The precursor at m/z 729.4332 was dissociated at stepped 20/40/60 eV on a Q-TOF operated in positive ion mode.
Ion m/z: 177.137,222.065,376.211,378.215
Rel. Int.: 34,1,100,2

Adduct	[2M+Na]+
Formula	C20H27N5O
Fragments	376.211 C20H27N5NaO+, 177.137 C9H18N2Na+
Smiles	O=C(NCc1cnn(-c2ccccc2)c1)N1CCCC1CN1CCCC1
